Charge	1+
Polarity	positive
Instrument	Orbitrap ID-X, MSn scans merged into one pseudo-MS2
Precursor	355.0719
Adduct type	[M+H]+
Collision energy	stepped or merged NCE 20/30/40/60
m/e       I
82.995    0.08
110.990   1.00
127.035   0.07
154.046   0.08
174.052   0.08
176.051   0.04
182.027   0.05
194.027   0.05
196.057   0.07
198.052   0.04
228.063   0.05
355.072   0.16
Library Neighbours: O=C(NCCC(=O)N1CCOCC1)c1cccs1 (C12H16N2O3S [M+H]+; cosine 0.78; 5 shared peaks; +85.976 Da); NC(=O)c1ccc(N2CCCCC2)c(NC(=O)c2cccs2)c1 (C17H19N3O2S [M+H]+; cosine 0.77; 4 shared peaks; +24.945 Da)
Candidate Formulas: C14H16ClN4O3P (-0.7 ppm), C16H13F3N2O2S (-1.0 ppm), C10H13ClF2N6O4 (-2.4 ppm); 72 CHNOPSFCl formulas within 5 ppm
Formula: C16H13F3N2O2S
Fragments: 174.052 C8H7F3N+, 154.046 C8H6F2N+, 127.035 C7H5F2+, 110.990 C5H3OS+, 82.995 C4H3S+
Groups: amide; benzene ring; thiophene; trifluoromethyl
Smiles: O=C(Nc1ccccc1C(F)(F)F)C1CN(C(=O)c2cccs2)C1
